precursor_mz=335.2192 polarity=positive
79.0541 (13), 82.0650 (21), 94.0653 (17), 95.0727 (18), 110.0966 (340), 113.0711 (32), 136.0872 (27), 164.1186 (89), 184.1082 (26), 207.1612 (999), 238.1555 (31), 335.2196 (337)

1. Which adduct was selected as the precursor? [M+H]+
2. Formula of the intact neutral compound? C16H26N6O2
3. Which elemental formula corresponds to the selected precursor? C16H27N6O2+
4. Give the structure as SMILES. COCCc1noc(CN2CCCC(Cn3nc(C)nc3C)C2)n1
5. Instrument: Bruker timsTOF Pro 2
6. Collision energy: stepped 20/40/60 eV
7. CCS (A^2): 167.6
